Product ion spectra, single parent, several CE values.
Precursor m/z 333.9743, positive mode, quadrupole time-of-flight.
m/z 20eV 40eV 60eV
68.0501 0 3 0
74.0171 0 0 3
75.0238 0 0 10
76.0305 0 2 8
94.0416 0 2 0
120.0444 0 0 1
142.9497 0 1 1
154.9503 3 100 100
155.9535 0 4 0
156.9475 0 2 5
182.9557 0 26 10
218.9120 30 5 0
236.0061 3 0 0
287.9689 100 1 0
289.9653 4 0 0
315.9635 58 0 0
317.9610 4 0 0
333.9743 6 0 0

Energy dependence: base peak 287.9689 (C10H11BrNO2S+) at low CE -> 154.9503 (C6H4Br+) at high CE.
ADDUCT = [M+H]+
FRAGMENTS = 315.9635 C11H11BrNO3S+, 287.9689 C10H11BrNO2S+, 218.9120 C6H4BrO2S+, 154.9503 C6H4Br+, 75.0238 C6H3+
FORMULA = C11H12BrNO4S
SMILES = O=C(O)C1CCN(S(=O)(=O)c2ccccc2Br)C1
NAME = 1-(2-bromobenzenesulfonyl)pyrrolidine-3-carboxylic acid
